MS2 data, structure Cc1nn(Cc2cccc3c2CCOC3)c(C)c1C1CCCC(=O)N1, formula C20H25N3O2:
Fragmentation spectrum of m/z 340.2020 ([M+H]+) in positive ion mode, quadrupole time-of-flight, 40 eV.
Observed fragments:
91.055 5%
115.055 14%
117.071 100%
119.086 3%
135.093 3%
147.081 27%
CCS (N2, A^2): 188.1
